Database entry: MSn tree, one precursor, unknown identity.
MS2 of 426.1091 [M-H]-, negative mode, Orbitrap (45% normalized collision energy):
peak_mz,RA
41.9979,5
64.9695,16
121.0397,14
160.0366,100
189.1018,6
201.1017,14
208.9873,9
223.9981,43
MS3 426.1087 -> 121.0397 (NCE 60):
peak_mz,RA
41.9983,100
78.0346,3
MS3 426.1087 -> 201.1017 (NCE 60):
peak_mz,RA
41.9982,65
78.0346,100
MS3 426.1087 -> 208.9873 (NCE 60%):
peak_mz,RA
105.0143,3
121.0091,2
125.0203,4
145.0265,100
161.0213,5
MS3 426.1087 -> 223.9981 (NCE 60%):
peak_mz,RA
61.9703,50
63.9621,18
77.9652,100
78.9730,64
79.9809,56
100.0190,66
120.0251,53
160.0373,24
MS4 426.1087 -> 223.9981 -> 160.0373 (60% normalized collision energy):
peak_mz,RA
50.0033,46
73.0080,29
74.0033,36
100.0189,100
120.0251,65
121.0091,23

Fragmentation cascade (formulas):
C19H19F3N3O3S- -(C13H14F3NO2S)-> C6H5N2O-
1. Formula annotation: C19H20F3N3O3S
2. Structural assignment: O=C(c1ccncc1)N1CCC(CNS(=O)(=O)c2ccc(C(F)(F)F)cc2)CC1
